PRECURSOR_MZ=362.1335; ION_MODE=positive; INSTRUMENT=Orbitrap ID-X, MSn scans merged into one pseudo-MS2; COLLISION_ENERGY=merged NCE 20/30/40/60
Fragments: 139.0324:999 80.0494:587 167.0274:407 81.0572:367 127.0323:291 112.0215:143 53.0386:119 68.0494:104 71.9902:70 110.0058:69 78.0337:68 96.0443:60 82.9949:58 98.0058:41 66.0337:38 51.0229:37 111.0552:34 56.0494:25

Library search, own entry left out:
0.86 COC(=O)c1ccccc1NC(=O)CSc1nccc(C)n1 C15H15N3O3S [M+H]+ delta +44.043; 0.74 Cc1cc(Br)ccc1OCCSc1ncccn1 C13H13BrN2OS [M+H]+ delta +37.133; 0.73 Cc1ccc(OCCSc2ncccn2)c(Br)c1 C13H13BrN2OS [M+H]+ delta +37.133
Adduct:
[M+H]+
Neutral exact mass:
361.1249
Formula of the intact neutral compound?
C21H19N3OS
Peak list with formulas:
167.0274 C7H7N2OS+, 139.0324 C6H7N2S+, 127.0323 C5H7N2S+
SMILES:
Cc1ccnc(SCC(=O)N2c3ccccc3CCc3ccccc32)n1
